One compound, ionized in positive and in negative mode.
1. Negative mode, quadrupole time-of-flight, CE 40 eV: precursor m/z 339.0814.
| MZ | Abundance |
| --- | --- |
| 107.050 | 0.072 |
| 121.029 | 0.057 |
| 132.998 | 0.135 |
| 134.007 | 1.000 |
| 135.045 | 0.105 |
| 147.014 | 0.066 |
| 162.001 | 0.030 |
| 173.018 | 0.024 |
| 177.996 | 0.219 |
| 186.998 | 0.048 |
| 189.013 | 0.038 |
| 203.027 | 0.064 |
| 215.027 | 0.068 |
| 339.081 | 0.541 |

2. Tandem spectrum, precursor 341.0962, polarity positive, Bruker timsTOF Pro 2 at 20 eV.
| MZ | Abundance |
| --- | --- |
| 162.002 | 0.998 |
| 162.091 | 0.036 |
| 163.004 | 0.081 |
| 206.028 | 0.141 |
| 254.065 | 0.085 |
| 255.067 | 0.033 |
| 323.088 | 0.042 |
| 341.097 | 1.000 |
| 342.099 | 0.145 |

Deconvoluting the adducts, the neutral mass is 340.0887 from 339.0814 as [M-H]-; 340.0889 from 341.0962 as [M+H]+.
{"formula": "C18H16N2O3S", "fragments": "from the [M+H]+ precursor, 323.088 C18H15N2O2S+; 206.028 C10H8NO2S+; 162.091 C10H12NO+; 162.002 C8H4NOS+", "smiles": "O=C(c1ccc2ncsc2c1)N1CCOC(c2cccc(O)c2)C1"}
